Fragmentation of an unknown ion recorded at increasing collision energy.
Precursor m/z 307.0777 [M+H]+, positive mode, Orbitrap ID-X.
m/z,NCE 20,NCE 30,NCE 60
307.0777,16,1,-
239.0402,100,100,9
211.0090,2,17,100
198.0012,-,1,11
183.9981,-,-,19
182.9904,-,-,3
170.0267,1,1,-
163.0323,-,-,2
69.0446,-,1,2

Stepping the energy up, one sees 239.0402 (C11H12ClN2S+) lose its lead to 211.0090 (C9H8ClN2S+).
1. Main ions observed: 239.0402 C11H12ClN2S+; 211.0090 C9H8ClN2S+; 198.0012 C8H7ClN2S+; 183.9981 C8H7ClNS+
2. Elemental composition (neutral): C14H15ClN4S
3. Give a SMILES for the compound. Cc1cc(Cl)cc2sc(NCCCn3ccnc3)nc12
